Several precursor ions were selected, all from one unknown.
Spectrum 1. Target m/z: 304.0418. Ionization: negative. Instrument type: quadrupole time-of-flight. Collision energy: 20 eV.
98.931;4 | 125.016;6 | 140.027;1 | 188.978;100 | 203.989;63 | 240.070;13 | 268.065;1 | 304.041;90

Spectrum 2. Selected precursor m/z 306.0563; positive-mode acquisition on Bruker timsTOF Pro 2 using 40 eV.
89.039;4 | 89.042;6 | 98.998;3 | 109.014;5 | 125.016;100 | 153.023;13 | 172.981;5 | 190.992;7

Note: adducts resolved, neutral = 305.0491 from 304.0418 as [M-H]-, 305.0490 from 306.0563 as [M+H]+.
{"formula": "C12H16ClNO4S", "fragments": "from the [M-H]- precursor, 240.070 C11H14NO3S-, 203.989 C7H7ClNO2S-, 188.978 C7H6ClO2S-, 125.016 C7H6Cl-", "smiles": "Cc1ccc(Cl)c(S(=O)(=O)NC(C(=O)O)C(C)C)c1"}
